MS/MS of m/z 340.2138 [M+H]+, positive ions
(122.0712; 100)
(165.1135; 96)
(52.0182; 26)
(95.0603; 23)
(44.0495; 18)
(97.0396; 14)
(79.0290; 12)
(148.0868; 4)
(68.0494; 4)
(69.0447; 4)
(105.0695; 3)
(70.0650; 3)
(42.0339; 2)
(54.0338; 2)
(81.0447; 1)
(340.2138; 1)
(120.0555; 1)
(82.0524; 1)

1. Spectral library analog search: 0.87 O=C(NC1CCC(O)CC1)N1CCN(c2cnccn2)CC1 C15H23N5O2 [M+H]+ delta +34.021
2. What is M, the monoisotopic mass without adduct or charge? 339.2059
3. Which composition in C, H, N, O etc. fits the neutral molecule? C19H25N5O
4. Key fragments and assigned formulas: 165.1135 C8H13N4+; 122.0712 C6H8N3+; 52.0182 C3H2N+
5. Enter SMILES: C1CN(C(=O)NC(C)Cc2ccccc2C)CCN1c1cnccn1
6. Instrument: Orbitrap ID-X, MSn scans merged into one pseudo-MS2
7. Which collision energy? NCE 15/20/40/60 merged
